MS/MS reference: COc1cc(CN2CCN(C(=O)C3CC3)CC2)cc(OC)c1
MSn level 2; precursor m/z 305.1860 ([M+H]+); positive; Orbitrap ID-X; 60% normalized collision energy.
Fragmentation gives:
69.0332 (int. 23) [C4H5O+]
85.0757 (int. 29) [C4H9N2+]
91.0539 (int. 249) [C7H7+]
93.0695 (int. 27) [C7H9+]
95.0488 (int. 112) [C6H7O+]
105.0444 (int. 40) [C6H5N2+]
108.0567 (int. 44) [C7H8O+]
121.0645 (int. 167) [C8H9O+]
123.0801 (int. 22) [C8H11O+]
136.0517 (int. 25) [C8H8O2+]
151.0752 (int. 999) [C9H11O2+]
